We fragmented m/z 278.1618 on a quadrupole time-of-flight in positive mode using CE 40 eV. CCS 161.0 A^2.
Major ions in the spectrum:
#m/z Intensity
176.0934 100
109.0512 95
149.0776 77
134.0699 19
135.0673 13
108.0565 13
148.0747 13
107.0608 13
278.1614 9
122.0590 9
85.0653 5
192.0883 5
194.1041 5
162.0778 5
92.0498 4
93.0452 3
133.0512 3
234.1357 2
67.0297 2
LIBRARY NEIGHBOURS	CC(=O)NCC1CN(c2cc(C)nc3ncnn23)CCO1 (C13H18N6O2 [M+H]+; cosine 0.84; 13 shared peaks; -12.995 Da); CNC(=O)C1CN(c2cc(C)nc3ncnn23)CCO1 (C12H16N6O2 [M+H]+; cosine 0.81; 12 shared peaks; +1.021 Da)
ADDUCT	[M+H]+
FORMULA	C13H19N5O2
FRAGMENTS	194.1041 C8H12N5O+; 192.0883 C8H10N5O+; 176.0934 C8H10N5+; 162.0778 C7H8N5+; 135.0673 C6H7N4+; 92.0498 C6H6N+; 85.0653 C5H9O+
SMILES	COCCC1COCCN1c1cc(C)nc2ncnn12
